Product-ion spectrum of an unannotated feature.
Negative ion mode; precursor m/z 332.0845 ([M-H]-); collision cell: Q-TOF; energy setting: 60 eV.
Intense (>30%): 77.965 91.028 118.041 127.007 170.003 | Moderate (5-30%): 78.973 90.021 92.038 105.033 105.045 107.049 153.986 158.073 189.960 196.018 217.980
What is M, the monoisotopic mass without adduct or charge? 333.0914
Parent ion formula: C13H19ClN3O3S-
Which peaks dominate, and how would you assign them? 170.003 C5H4N3O2S-, 127.007 C5H4ClN2-, 91.028 C5H3N2-
Seeing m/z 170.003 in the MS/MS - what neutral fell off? C8H15ClO
Neutral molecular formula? C13H20ClN3O3S
Substructures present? alcohol, aniline nitrogen, sulfonamide, pyridine, aryl chloride
Predicted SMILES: O=S(=O)(NCCC1CC1)c1cnc(NCCCO)c(Cl)c1
